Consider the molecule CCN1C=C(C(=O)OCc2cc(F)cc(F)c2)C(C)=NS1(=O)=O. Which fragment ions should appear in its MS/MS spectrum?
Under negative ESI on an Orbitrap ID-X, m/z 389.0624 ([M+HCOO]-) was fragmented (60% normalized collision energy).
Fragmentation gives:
* 44.9977 -> 100;
* 63.9619 -> 10;
* 77.9649 -> 42;
* 106.0166 -> 6;
* 109.0401 -> 6;
* 113.0202 -> 31;
* 192.0621 -> 7;
* 201.0330 -> 6
